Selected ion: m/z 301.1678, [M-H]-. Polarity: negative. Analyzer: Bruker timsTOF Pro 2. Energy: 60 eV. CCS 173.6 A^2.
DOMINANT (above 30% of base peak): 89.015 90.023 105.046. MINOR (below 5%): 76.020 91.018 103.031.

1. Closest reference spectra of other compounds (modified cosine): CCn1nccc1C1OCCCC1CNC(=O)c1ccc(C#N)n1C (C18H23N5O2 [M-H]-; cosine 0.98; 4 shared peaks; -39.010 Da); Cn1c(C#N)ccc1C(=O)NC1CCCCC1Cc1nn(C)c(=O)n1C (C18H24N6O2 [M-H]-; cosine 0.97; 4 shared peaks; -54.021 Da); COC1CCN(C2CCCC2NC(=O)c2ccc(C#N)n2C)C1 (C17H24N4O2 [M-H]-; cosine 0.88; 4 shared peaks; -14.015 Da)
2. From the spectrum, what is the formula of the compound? C16H22N4O2
3. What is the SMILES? Cn1c(C#N)ccc1C(=O)NC1CCCC1N1CCC(O)C1
